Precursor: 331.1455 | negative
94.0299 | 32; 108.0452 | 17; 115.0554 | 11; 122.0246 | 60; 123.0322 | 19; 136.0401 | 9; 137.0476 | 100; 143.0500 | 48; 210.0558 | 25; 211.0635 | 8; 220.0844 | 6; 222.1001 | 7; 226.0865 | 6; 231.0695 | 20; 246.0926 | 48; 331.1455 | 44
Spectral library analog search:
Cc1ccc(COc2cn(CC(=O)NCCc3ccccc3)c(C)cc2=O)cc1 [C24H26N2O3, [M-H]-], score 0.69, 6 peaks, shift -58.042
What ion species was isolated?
[M-H]-
Which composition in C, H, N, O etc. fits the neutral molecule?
C18H21FN2O3
Fragment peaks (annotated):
210.0558 C13H8NO2-; 137.0476 C7H7NO2-; 123.0322 C6H5NO2-; 122.0246 C6H4NO2-; 94.0299 C5H4NO-
Report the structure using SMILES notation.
Cc1cc(=O)c(OCc2ccccc2F)cn1CC(=O)NC(C)C
MS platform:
Orbitrap ID-X, MSn scans merged into one pseudo-MS2
Energy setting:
NCE 20/30/40/60 merged
